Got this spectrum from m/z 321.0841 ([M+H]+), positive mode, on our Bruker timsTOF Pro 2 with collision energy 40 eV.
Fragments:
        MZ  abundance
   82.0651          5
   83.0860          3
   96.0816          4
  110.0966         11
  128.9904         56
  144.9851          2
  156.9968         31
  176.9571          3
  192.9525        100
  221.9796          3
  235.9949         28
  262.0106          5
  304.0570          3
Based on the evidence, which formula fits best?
C13H18ClFN2O2S
Suggested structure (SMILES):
CC(N)C1CCCN(S(=O)(=O)c2cc(F)ccc2Cl)C1
